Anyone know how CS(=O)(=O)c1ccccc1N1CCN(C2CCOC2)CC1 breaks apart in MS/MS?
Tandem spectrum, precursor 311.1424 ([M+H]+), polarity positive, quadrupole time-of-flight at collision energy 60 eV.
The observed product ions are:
77.039 0.121 (C6H5+) / 91.055 0.142 (C7H7+) / 92.050 0.489 (C6H6N+) / 104.050 0.920 (C7H6N+) / 108.045 0.214 (C6H6NO+) / 109.012 0.206 (C6H5S+) / 118.066 1.000 (C8H8N+) / 120.045 0.114 / 130.066 0.103 (C9H8N+) / 136.023 0.113 (C7H6NS+) / 198.059 0.268 (C9H12NO2S+) / 238.077 0.133 (C11H14N2O2S+)
